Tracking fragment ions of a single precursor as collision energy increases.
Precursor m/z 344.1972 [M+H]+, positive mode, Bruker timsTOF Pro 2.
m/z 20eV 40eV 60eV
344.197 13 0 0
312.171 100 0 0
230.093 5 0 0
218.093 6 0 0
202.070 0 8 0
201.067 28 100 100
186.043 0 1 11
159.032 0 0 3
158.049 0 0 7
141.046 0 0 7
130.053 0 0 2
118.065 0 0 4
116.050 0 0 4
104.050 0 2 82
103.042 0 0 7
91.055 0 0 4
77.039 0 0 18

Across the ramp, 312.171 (C18H22N3O2+) is the base peak at the low end and 201.067 (C11H9N2O2+) at the high end.
1. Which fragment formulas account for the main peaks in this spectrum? 312.171 C18H22N3O2+, 201.067 C11H9N2O2+, 186.043 C10H6N2O2+, 77.039 C6H5+
2. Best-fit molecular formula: C19H25N3O3
3. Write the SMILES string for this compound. COc1cn(-c2ccccc2)nc1C(=O)N1CCCC(C)(OC)CC1
